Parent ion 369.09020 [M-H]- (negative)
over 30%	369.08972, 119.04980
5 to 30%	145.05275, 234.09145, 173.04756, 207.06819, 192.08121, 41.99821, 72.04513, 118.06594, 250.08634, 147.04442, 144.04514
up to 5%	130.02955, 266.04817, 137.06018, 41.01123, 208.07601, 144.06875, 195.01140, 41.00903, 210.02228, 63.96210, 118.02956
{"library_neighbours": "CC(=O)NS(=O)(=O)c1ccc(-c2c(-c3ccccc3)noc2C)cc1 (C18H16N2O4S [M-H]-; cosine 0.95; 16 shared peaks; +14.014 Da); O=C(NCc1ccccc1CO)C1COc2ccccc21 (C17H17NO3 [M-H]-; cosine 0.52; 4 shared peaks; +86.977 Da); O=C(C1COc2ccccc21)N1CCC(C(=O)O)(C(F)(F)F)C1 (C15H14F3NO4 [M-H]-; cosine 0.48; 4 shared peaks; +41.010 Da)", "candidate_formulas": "C19H21ClF2OS (+1.4 ppm), C16H20Cl2N4O2 (+3.1 ppm), C19H18N2O4S (-3.4 ppm); 72 CHNOPSFCl formulas within 5 ppm", "formula": "C19H18N2O4S", "fragments": "234.09145 C16H12NO-, 192.08121 C14H10N-, 145.05275 C9H7NO-, 72.04513 C3H6NO-, 41.99821 CNO-", "class": "Benzenesulfonamides", "smiles": "CCC(=O)NS(=O)(=O)c1ccc(-c2c(-c3ccccc3)noc2C)cc1", "name": "Parecoxib", "instrument": "Orbitrap ID-X", "collision_energy": "NCE 20/45/60 merged"}
